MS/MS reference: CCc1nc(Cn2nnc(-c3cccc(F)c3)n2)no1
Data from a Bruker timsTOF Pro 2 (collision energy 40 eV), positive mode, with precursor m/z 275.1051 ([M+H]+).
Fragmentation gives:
strong (>30%): 95.029 111.056 122.041
medium (5-30%): 81.059 149.050
weak (<5%): 75.024 80.050 164.062
